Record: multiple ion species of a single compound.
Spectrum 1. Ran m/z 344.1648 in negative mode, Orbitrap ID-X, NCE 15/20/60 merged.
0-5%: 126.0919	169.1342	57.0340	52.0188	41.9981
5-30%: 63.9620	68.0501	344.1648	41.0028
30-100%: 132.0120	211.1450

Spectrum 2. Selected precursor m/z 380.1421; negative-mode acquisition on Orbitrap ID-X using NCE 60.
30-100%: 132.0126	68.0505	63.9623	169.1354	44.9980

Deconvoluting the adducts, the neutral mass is 345.1721 from 344.1648 as [M-H]-, 345.1727 from 380.1421 as [M+Cl]-.
FORMULA: C15H27N3O4S
FRAGMENTS: from the [M+Cl]- precursor, 169.1354 C9H17N2O-; 132.0126 C4H6NO2S-; 68.0505 C4H6N-; 63.9623 O2S-
SMILES: C1CC(C)(CC(=O)N2CC(=O)N(C(C)C)C(C)(C)C2)NS1(=O)=O
